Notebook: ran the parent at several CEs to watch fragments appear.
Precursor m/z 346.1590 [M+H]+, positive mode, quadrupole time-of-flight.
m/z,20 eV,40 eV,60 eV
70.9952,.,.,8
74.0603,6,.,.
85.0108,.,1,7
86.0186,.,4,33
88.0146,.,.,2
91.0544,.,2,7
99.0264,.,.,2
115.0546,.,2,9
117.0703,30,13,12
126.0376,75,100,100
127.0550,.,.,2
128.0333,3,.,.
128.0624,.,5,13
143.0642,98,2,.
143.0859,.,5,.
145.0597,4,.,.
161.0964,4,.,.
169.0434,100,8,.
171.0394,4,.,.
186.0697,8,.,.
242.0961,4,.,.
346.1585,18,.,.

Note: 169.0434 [C7H9N2OS+] is the top peak at low CE, replaced by 126.0376 [C6H8NS+] once the energy is high.
FORMULA: C18H23N3O2S
SMILES: Cc1nc(CNC(=O)NC2CCOC(c3ccccc3)C2)sc1C
NAME: 3-[(4,5-dimethyl-1,3-thiazol-2-yl)methyl]-1-(2-phenyloxan-4-yl)urea
